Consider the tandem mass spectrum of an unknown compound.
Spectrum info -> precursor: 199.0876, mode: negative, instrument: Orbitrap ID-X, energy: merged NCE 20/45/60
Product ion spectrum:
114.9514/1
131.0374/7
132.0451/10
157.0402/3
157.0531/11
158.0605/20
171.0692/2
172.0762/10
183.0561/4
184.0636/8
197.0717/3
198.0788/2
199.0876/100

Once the [M-H]- adduct is accounted for, M = 199.0876 + 1.0073 = 200.0949 Da.
Searched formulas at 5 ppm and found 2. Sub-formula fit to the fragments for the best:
C12H12N2O -0.4 ppm, 99%
C4H14ClFN6 -1.9 ppm, 78%
Evidence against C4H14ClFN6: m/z 132.0451 is matched only by C8H6NO- from C12H12N2O.
Preferred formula C12H12N2O -- -0.4 ppm, RDBE 8, strongest fragment support.
Annotated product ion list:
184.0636 C11H8N2O-, loss of a methyl radical (CH3)
172.0762 C11H10NO-, loss of hydrogen cyanide (CHN)
158.0605 C10H8NO-, loss of acetonitrile (C2H3N)
157.0531 C10H7NO-, loss of C2H4N
132.0451 C8H6NO-, loss of C4H5N
Our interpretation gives harmalol (C12H12N2O): CC1=NCCc2c1[nH]c1cc(O)ccc21
So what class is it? Alkaloids and derivatives > Harmala alkaloids
